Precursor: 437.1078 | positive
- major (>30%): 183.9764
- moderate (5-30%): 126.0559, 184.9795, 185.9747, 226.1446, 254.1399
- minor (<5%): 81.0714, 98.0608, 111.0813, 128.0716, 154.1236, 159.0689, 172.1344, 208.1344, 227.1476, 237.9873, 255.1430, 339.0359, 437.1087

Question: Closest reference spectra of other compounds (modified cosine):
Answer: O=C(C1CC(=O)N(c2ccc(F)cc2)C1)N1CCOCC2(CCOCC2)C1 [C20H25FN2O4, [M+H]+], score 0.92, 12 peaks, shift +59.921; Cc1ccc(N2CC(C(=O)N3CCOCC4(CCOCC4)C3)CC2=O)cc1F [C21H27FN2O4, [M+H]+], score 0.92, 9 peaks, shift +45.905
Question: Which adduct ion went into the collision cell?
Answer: [M+H]+
Question: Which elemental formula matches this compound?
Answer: C20H25BrN2O4
Question: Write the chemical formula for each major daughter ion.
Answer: 254.1399 C13H20NO4+; 226.1446 C12H20NO3+; 183.9764 C7H7BrN+; 172.1344 C9H18NO2+; 126.0559 C6H8NO2+
Question: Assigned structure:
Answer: O=C(C1CC(=O)N(c2cccc(Br)c2)C1)N1CCOCC2(CCOCC2)C1
Question: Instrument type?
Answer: Bruker timsTOF Pro 2
Question: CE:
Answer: 40 eV
Question: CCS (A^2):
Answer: 196.8
